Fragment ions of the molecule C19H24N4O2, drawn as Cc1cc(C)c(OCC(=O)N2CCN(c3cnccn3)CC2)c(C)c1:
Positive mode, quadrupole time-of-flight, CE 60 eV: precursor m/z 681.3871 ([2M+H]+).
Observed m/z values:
mz 120.056 abund 358 C6H6N3+
mz 121.063 abund 242 C8H9O+
mz 149.097 abund 999 C10H13O+
mz 165.113 abund 284 C8H13N4+
mz 177.091 abund 457 C11H13O2+
mz 177.113 abund 369 C9H13N4+
mz 341.197 abund 316 C19H25N4O2+
CCS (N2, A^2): 271.9
